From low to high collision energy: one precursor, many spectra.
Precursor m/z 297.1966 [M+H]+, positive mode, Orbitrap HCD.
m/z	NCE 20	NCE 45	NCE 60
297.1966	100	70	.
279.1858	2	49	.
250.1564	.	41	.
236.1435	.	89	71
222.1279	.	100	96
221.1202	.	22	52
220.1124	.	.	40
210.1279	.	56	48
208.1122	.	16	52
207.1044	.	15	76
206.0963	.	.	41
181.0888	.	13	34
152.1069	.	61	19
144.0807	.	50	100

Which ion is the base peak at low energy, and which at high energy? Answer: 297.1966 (C19H25N2O+) and 144.0807 (C10H10N+), respectively.
- Key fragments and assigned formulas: 279.1858 C19H23N2+; 236.1435 C17H18N+; 222.1279 C16H16N+; 221.1202 C16H15N+; 220.1124 C16H14N+; 210.1279 C15H16N+; 208.1122 C15H14N+; 207.1044 C15H13N+
- Proposed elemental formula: C19H24N2O
- Compound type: Eburnan-type alkaloids
- NPClassifier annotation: Alkaloids > Tryptophan alkaloids
- Output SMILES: CCC12CCCN3CCc4c(n(c5ccccc45)C(O)C1)C32
- Identify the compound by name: 14-Isoeburnamine
